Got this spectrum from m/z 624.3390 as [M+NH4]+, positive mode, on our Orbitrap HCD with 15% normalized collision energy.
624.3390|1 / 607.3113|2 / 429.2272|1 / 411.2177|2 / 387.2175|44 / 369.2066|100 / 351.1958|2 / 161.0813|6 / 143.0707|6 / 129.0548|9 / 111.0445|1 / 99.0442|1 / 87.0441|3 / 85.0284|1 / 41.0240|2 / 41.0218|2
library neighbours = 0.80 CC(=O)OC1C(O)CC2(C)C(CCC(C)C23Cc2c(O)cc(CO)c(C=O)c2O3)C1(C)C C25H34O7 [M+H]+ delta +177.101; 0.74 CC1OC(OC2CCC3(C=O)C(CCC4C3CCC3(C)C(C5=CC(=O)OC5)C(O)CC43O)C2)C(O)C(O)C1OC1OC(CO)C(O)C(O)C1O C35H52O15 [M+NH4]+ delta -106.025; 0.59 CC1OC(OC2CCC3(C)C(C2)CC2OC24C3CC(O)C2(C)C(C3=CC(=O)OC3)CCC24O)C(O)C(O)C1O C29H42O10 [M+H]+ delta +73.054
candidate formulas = C36H47ClN2O2S (+0.8 ppm), C32H46O11 (+1.9 ppm), C30H42N10S2 (+2.7 ppm), C25H49ClF2N4O6S (+3.7 ppm); 228 CHNOPSFCl formulas within 5 ppm
formula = C32H46O11
fragments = 387.2175 C23H31O5+, 369.2066 C23H29O4+, 161.0813 C7H13O4+, 143.0707 C7H11O3+, 129.0548 C6H9O3+, 87.0441 C4H7O2+
smiles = COC1C(O)C(C)OC(OC2C=C3C(OC(C)=O)CC4(O)C(CCC5(C)C(C6=CC(=O)OC6)CCC54O)C3(C)CC2)C1O
